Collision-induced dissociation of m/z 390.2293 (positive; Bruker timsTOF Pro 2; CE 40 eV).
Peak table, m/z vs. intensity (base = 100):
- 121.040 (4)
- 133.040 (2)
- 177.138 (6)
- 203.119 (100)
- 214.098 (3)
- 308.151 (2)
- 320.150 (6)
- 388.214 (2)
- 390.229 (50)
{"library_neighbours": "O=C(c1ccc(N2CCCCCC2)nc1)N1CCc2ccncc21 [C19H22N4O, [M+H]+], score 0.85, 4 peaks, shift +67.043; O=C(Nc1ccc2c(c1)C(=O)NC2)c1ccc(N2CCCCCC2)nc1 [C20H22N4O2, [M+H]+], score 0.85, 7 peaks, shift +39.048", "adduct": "[M+H]+", "candidate_formulas": "C15H29ClFN9 (+0.5 ppm), C23H27N5O (+1.2 ppm), C15H28F5N5O (+1.6 ppm); 46 CHNOPSFCl formulas within 10 ppm", "formula": "C23H27N5O", "fragments": "320.150 C18H18N5O+, 203.119 C12H15N2O+, 177.138 C11H17N2+, 121.040 C6H5N2O+", "rdbe": "13", "smiles": "Cc1nn(-c2ccccc2)c(C)c1NC(=O)c1ccc(N2CCCCCC2)nc1"}
